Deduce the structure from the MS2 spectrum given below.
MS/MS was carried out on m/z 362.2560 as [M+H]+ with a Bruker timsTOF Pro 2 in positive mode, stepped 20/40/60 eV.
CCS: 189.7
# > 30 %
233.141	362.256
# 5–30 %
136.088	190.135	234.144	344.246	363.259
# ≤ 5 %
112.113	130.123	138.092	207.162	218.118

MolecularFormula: C19H31N5O2. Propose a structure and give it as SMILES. CCc1cc(N2CCC(NC(=O)N3CCCC3C(C)(C)O)CC2)ncn1.
